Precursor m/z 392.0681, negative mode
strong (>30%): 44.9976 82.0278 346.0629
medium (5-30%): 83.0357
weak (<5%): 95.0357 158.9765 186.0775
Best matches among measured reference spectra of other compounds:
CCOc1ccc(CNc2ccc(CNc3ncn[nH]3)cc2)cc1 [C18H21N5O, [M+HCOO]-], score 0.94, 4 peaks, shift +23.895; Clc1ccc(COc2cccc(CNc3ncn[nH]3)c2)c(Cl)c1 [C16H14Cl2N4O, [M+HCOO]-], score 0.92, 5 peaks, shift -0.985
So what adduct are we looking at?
[M+HCOO]-
What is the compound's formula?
C16H15Cl2N5
Precursor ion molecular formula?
C17H16Cl2N5O2-
Fragment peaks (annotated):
346.0629 C16H14Cl2N5-; 83.0357 C2H3N4-; 82.0278 C2H2N4-
Which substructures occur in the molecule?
aniline nitrogen, benzene ring, aryl chloride
Putative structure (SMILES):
Clc1cccc(Cl)c1CNc1ccc(CNc2ncn[nH]2)cc1
What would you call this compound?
N-{4-[(2,6-dichlorobenzyl)amino]benzyl}-1H-1,2,4-triazol-5-amine
MS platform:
Orbitrap ID-X
Energy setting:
merged NCE 15/20/60
